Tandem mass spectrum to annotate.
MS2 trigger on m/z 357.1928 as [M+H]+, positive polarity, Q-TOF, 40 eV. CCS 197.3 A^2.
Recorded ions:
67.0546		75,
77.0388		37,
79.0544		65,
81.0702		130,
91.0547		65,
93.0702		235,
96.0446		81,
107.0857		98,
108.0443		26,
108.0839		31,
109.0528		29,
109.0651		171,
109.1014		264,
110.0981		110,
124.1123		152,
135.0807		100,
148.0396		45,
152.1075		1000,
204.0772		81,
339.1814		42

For [M+H]+ the neutral molecule weighs 357.1928 - 1.0073 = 356.1855.
Q: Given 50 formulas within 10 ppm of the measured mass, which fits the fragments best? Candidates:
C19H24N4O3 +1.9 ppm, 94%
C17H29N2O4P -2.7 ppm, 91%
C14H25ClN8O +4.3 ppm, 93%
C13H25N8O2P +4.8 ppm, 95%
C12H21FN10O2 +6.2 ppm, 94%
Candidate C19H24N4O3 preferred (+1.9 ppm, RDBE 10); candidates such as C13H25N8O2P achieve the same coverage only with more heteroatom kinds.
Product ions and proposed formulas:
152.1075 C9H14NO+, loss of C10H11N3O2
135.0807 C9H11O+, loss of C10H14N4O2
124.1123 C8H14N+, loss of C11H11N3O3
110.0981 C7H12N+, loss of C12H13N3O3
109.1014 C8H13+, loss of C11H12N4O3
109.0651 C7H9O+, loss of C12H16N4O2
107.0857 C8H11+, loss of C11H14N4O3
93.0702 C7H9+, loss of C12H16N4O3
81.0702 C6H9+, loss of C13H16N4O3
Solution: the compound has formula C19H24N4O3 and SMILES c1cc(OCc2nc(C)no2)ccc1NC(=O)CC1CC2CCC(C1)N2.
